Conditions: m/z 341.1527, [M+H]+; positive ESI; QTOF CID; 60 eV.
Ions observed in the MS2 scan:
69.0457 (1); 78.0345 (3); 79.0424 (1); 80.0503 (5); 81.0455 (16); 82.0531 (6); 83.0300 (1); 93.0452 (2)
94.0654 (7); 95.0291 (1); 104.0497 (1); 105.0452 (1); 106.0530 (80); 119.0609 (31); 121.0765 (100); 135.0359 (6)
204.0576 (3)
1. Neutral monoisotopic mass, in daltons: 340.1448
2. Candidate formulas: C14H18F2N6O2 (-1.5 ppm), C17H17FN6O (+1.9 ppm), C16H27ClF2OS (+4.4 ppm), C18H26Cl2N2 (-5.5 ppm), C16H21FN2O5 (+5.8 ppm); 59 CHNOPSFCl formulas within 10 ppm
3. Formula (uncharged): C17H17FN6O
4. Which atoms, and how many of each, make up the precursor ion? C17H18FN6O+
5. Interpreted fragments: 204.0576 C10H7FN3O+; 121.0765 C7H9N2+; 119.0609 C7H7N2+; 94.0654 C6H8N+; 82.0531 C4H6N2+
6. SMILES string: Fc1ccc(-n2nc(C(=O)NC3CC(C)n4ccnc43)nc2C)cc1
